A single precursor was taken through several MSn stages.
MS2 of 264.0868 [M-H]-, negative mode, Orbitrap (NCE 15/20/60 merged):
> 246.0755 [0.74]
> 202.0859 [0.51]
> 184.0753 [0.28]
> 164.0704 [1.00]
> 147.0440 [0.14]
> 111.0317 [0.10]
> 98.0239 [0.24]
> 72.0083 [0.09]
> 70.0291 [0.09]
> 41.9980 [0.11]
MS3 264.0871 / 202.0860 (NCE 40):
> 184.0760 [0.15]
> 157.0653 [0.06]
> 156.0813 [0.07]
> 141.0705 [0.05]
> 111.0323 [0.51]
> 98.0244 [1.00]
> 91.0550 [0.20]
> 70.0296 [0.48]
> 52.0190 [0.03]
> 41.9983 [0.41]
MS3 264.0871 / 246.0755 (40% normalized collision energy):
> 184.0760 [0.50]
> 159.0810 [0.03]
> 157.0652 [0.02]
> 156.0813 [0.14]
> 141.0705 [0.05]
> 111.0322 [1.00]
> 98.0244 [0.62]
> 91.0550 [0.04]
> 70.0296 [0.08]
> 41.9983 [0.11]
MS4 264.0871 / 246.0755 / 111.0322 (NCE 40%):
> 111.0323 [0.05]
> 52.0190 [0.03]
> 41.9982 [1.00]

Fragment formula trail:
C13H14NO5-, minus CH2O3 gives C12H12NO2-
C13H14NO5-, minus H2O gives C13H12NO4-, minus C8H7O2 gives C5H5NO2-
Question: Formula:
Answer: C13H15NO5
Question: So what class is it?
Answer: Amino acids, peptides, and analogues
Question: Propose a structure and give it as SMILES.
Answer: O=C(O)CCC(=O)NC(Cc1ccccc1)C(=O)O
Question: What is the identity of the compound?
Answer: Succinic acid L-phenylalanine
